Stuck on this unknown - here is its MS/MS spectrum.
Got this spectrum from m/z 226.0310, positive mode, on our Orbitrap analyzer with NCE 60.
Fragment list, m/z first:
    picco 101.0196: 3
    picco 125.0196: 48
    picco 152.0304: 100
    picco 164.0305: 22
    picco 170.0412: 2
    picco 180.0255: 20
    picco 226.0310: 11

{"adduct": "[M+H]+", "formula": "C10H5F2NO3", "smiles": "O=C(O)c1c[nH]c2cc(F)c(F)cc2c1=O"}
